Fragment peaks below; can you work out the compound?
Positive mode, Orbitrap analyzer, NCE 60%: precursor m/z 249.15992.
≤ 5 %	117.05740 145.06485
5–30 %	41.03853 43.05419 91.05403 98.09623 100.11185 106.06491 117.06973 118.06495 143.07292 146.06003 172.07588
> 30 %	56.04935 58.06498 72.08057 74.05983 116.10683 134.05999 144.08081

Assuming [M+H]+, subtracting the adduct gives 249.15992 - 1.0073 = 248.1526 Da for the neutral.
Accurate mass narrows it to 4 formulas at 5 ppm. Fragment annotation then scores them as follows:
C14H20N2O2 +0.7 ppm, 99%
C11H21FN2O3 -3.9 ppm, 65%
C9H21ClN6 +4.1 ppm, 48%
On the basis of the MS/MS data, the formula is C14H20N2O2 (+0.7 ppm; 6 rings and double bonds).
Fragment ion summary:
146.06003 C9H8NO+, loss of C5H13NO
144.08081 C10H10N+, loss of C4H11NO2
134.05999 C8H8NO+, loss of C6H13NO
118.06495 C8H8N+, loss of C6H13NO2
116.10683 C6H14NO+, loss of C8H7NO
74.05983 C3H8NO+, loss of C11H13NO
72.08057 C4H10N+, loss of C10H11NO2
58.06498 C3H8N+, loss of C11H13NO2
56.04935 C3H6N+, loss of C11H15NO2
Compound: pindolol. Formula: C14H20N2O2. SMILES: CC(C)NCC(O)COc1cccc2[nH]ccc12.
Which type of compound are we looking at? Indoles and derivatives / Indoles
